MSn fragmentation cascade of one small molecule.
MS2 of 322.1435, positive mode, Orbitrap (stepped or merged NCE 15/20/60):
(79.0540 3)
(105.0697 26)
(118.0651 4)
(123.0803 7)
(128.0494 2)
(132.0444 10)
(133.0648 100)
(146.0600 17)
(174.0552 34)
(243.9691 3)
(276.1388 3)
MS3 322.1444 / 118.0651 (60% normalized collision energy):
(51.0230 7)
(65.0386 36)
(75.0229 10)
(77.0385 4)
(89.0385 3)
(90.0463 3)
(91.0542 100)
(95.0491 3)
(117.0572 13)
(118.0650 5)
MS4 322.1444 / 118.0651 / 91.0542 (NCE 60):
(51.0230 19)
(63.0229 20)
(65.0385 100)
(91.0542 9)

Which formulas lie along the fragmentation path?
C20H20NO3+, minus C12H12O3 gives C8H8N+, minus CHN gives C7H7+
Ion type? [M+H]+
Candidate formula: C20H19NO3
2D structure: Cc1ccc(C(=O)CC(C(=O)O)c2c[nH]c3ccccc23)c(C)c1
Structure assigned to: Auxinole
